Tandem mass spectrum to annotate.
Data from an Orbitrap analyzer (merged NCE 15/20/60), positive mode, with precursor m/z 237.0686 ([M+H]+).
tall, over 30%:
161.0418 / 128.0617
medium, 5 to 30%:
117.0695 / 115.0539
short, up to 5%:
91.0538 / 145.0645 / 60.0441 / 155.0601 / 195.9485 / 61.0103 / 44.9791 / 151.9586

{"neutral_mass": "236.0619", "precursor_ion": "C11H13N2O2S+", "fragments": "161.0418 C10H9S+", "formula": "C11H12N2O2S", "rdbe": "7", "class": "Organoheterocyclic compounds > Benzothiophenes > 1-benzothiophenes", "groups": "urea, benzene ring, thiophene", "smiles": "CC(c1cc2ccccc2s1)N(O)C(N)=O", "name": "Zileuton"}
